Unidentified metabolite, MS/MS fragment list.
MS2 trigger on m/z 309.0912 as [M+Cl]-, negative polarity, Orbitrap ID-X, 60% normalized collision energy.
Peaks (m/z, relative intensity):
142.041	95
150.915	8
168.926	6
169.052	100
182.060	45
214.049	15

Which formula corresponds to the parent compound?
C17H14N4
Compound:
Senexin A
Assigned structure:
N#Cc1ccc2ncnc(NCCc3ccccc3)c2c1
